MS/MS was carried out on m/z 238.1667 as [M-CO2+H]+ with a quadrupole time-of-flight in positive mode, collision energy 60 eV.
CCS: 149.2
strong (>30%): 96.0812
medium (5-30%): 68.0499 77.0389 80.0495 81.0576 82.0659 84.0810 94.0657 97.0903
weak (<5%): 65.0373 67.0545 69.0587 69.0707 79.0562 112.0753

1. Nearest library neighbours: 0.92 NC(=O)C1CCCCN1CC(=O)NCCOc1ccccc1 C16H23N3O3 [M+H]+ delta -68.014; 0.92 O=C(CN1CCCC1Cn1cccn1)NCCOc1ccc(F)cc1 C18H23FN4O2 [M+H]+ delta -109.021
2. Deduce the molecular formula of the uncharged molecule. C12H19N5O3
3. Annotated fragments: 96.0812 C6H10N+; 94.0657 C6H8N+; 84.0810 C5H10N+; 82.0659 C5H8N+; 81.0576 C5H7N+; 80.0495 C5H6N+; 77.0389 C6H5+; 68.0499 C4H6N+
4. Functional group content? amide; piperidine
5. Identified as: 1-[3-(4-methyl-5-oxo-4,5-dihydro-1H-1,2,4-triazol-1-yl)propanoyl]piperidine-2-carboxamide
6. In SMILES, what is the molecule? Cn1cnn(CCC(=O)N2CCCCC2C(N)=O)c1=O
